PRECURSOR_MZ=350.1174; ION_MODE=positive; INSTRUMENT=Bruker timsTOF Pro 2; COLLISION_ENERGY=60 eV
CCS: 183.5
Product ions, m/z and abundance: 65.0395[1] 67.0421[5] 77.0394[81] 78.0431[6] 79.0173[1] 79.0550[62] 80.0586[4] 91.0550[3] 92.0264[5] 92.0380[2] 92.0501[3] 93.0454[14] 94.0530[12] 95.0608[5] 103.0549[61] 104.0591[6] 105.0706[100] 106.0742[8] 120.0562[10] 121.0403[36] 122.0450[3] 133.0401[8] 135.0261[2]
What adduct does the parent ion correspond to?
[M+H]+
Give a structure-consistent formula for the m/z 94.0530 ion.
C5H6N2+
Neutral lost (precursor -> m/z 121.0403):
C10H15NO3S
Peaks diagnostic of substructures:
91.0550 = benzyl/tropylium; 77.0394 = phenyl
What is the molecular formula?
C16H19N3O4S
Assigned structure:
n1[nH]c(C(=O)OC)cc1C1CN(S(=O)(=O)c2ccccc2CC)C1
